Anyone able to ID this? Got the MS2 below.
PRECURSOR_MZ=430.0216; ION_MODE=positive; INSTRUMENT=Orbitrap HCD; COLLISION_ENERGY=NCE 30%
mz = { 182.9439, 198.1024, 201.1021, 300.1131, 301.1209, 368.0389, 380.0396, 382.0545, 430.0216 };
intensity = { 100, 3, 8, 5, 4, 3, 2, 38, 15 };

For [M+H]+ the neutral molecule weighs 430.0216 - 1.0073 = 429.0143.
Elemental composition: C19H16BrN3O2S, -0.8 ppm, RDBE 13.
Major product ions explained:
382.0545 C19H17BrN3O+, loss of OS
301.1209 C19H15N3O+, loss of BrH2OS
300.1131 C19H14N3O+, loss of BrH3OS
198.1024 C12H12N3+, loss of C7H5BrO2S
182.9439 C7H4BrO+, loss of C12H13N3OS
These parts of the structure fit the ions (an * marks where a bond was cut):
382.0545 *Cc1nn(-c2ccc(C)cc2)c(NC(=O)c2ccccc2Br)c1C*
182.9439 *C(=O)c1ccccc1Br
The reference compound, Cc1ccc(-n2nc3c(c2NC(=O)c2ccccc2Br)C[S+]([O-])C3)cc1, has the formula C19H16BrN3O2S.
